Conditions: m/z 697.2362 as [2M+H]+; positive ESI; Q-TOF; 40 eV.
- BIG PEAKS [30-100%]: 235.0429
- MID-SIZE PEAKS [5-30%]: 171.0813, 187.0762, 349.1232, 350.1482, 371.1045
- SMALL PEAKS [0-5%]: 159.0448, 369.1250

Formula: C17H20N2O4S
Fragments: 235.0429 C12H11O3S+, 171.0813 C12H11O+
Smiles: c1(S(=O)(=O)NC2CC(=O)N(C)C2)ccc(OCC)c2ccccc12
